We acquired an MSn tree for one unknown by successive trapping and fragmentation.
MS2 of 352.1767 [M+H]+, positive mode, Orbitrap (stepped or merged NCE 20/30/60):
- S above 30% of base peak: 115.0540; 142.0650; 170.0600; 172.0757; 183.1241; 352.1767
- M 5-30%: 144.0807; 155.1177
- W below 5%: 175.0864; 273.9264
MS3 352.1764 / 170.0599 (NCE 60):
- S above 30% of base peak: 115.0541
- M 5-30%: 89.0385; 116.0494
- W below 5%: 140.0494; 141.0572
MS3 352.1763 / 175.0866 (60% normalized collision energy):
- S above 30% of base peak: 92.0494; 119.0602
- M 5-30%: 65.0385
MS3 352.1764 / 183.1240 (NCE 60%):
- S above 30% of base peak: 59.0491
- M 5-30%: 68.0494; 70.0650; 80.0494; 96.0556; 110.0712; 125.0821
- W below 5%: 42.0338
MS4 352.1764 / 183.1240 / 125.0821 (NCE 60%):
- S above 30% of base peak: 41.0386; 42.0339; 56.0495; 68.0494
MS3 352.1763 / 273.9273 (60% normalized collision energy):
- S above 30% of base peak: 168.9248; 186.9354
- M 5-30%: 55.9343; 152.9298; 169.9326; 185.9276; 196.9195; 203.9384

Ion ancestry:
C19H22N5O2+, minus C8H14N4O gives C11H8NO+
C19H22N5O2+, minus C11H7NO gives C8H15N4O+, minus C3H6O gives C5H9N4+
1. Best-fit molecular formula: C19H21N5O2
2. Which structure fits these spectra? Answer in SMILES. COCCn1nnc2c1CCN(C(=O)c1cnc3ccccc3c1C)C2
3. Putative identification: 3-[1-(2-methoxyethyl)-1H,4H,5H,6H,7H-[1,2,3]triazolo[4,5-c]pyridine-5-carbonyl]-4-methylquinoline
